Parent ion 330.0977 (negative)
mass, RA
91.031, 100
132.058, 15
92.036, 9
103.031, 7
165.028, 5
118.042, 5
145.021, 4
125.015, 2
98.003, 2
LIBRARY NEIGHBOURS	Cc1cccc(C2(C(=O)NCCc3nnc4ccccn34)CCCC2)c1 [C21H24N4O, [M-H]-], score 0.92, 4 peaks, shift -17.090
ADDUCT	[M-H]-
FORMULA	C16H12F3N5
FRAGMENTS	165.028 C8H3F2N2-; 145.021 C8H2FN2-; 132.058 C7H6N3-; 118.042 C6H4N3-; 103.031 C6H3N2-
SMILES	c1cc(NCCc2nnc3ccccn23)c(C#N)cc1C(F)(F)F
INSTRUMENT	Bruker timsTOF Pro 2
COLLISION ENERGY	60 eV
CCS	170.0
